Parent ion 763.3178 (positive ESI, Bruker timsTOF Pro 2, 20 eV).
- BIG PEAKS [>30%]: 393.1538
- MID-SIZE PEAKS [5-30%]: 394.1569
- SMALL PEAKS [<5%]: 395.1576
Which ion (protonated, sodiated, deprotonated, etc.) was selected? [2M+Na]+
Which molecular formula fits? C19H22N4O4
